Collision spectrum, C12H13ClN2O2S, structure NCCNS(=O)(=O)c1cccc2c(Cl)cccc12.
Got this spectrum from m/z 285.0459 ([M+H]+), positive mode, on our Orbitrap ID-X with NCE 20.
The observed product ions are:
44.050 71 C2H6N+
59.060 4 C2H7N2+
123.022 52 C2H7N2O2S+
144.057 2
177.011 9
179.026 12
189.022 15
208.983 37 C10H6ClOS+
224.978 50 C10H6ClO2S+
268.020 100 C12H11ClNO2S+
285.047 83 C12H14ClN2O2S+
